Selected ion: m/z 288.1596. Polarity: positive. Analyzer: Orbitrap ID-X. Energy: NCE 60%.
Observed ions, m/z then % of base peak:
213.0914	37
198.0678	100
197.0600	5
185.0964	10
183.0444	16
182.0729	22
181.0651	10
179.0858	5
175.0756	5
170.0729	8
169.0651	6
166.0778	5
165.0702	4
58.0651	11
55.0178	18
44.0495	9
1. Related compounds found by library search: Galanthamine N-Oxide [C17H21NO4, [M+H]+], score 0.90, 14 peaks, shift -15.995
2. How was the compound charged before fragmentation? [M+H]+
3. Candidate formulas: C9H23ClFN5O2 (-0.4 ppm), C17H21NO3 (+0.6 ppm), C10H21N7OS (-1.8 ppm), C7H19F2N7O3 (+2.0 ppm), C12H24F3NOS (-2.6 ppm); 10 CHNOPSFCl formulas within 5 ppm
4. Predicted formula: C17H21NO3
5. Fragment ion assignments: 213.0914 C14H13O2+; 198.0678 C13H10O2+; 185.0964 C13H13O+; 183.0444 C12H7O2+; 182.0729 C13H10O+; 181.0651 C13H9O+; 58.0651 C3H8N+; 55.0178 C3H3O+
6. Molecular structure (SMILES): COc1ccc2c3c1OC1CC(O)C=CC31CCN(C)C2
7. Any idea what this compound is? galanthamine
8. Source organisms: Narcissus confusus, Lycoris sanguinea, Lycoris radiata, among others
